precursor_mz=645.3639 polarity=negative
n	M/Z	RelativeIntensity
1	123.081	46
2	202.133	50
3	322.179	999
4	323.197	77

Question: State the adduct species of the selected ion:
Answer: [2M-H]-
Question: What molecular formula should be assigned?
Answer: C17H21N7
Question: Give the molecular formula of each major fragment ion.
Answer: 322.179 C17H20N7-, 202.133 C12H16N3-, 123.081 C6H9N3-
Question: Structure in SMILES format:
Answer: CC(C)c1n[nH]c(C2CN(c3nccnc3C#N)CC2C2CC2)n1
Question: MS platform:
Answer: Bruker timsTOF Pro 2
Question: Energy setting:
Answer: 40 eV
Question: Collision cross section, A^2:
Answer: 256.1
